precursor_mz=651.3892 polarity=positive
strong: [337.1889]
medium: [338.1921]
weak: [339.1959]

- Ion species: [2M+Na]+
- Determine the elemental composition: C19H26N2O2
- Major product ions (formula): 337.1889 C19H26N2NaO2+
- Which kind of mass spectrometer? Bruker timsTOF Pro 2
- Energy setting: 40 eV
- CCS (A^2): 260.8
